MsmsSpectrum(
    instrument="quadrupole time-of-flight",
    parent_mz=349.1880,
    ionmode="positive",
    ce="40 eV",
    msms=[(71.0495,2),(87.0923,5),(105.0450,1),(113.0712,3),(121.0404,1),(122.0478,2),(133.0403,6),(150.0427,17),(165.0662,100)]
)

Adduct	[M+H]+
Formula	C17H24N4O4
Rdbe	8
Smiles	COc1ccc(NC(=O)N2CCN(C(=O)C3CCCO3)CC2)c(C)n1
